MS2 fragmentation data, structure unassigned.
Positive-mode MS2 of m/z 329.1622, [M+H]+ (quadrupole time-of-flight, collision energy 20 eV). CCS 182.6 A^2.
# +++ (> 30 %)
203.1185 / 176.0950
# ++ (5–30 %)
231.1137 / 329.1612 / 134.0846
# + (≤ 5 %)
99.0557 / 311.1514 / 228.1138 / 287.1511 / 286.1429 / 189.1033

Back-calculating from [M+H]+, 329.1622 - 1.0073 yields a neutral mass of 328.1549 Da.
There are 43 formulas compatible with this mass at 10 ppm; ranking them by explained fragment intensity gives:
C17H20N4O3 +4.2 ppm, 100%
C11H21N8O2P +7.4 ppm, 99%
C12H21ClN8O +6.8 ppm, 98%
C10H17FN10O2 +8.9 ppm, 98%
C17H20N4O3 accounts for the largest share of fragment intensity and is selected (+4.2 ppm, RDBE 10).
Candidate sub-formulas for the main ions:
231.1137 C13H15N2O2+, loss of C4H6N2O
203.1185 C12H15N2O+, loss of C5H6N2O2
176.0950 C10H12N2O+, loss of C7H9N2O2
134.0846 C8H10N2+, loss of C9H11N2O3
99.0557 C4H7N2O+, loss of C13H14N2O2
Fragmentation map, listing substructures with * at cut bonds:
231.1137 *C(=O)C(C)Nc1ccc2c(c1)CCN2C(C)=O
203.1185 *C(C)Nc1ccc2c(c1)CCN2C(C)=O
176.0950 *Nc1ccc2c(c1)CCN2C(C)=O
134.0846 *Nc1ccc2c(c1)CCN2*
Annotation: CC(=O)N1CCc2cc(NC(C)C(=O)Nc3cc(C)on3)ccc21, C17H20N4O3
